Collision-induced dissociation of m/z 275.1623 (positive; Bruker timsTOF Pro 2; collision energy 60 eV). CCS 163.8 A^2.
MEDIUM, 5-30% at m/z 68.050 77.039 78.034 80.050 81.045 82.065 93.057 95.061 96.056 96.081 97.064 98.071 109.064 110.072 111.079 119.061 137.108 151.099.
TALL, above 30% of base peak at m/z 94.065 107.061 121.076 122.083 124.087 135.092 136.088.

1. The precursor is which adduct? [M+H]+
2. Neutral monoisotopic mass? 274.1542
3. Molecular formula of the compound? C13H18N6O
4. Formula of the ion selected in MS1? C13H19N6O+
5. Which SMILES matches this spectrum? CCc1nnc2n1CCN(Cc1noc(C3CC3)n1)C2
